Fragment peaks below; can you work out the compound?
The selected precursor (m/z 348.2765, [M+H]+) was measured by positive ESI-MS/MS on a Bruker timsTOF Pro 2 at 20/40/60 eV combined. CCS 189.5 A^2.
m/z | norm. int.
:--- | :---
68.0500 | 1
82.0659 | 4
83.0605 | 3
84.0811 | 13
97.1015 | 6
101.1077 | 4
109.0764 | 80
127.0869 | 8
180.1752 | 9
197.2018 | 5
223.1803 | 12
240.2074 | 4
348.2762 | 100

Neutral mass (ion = [M+H]+): 348.2765 - 1.0073 = 347.2692 Da.
Only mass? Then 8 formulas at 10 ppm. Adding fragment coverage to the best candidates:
C16H34FN5O2 -1.2 ppm, 36%
C19H33N5O +2.1 ppm, 98%
C17H38N3O2P -2.7 ppm, 36%
C16H37N5OS -7.7 ppm, 36%
Assigned: C19H33N5O; ppm error +2.1; rings + double bonds 6.
Can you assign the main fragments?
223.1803 C13H23N2O+, loss of C6H11N3
197.2018 C12H25N2+, loss of C7H9N3O
180.1752 C12H22N+, loss of C7H12N4O
127.0869 C6H11N2O+, loss of C13H23N3
109.0764 C6H9N2+, loss of C13H25N3O
97.1015 C7H13+, loss of C12H21N5O
84.0811 C5H10N+, loss of C14H24N4O; tetrahydropyridinium (piperidine type)
Rough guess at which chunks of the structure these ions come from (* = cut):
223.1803 *C(=O)NC1CCN(C2CCC(C)CC2)CC1
197.2018 *NC1CCN(C2CCC(C)CC2)CC1
180.1752 *C1CCN(C2CCC(C)CC2)CC1
127.0869 *C(=O)NC1CCN(*)CC1
Compound: CC1CCC(N2CCC(NC(=O)NC(C)c3cnn(C)c3)CC2)CC1; Formula: C19H33N5O
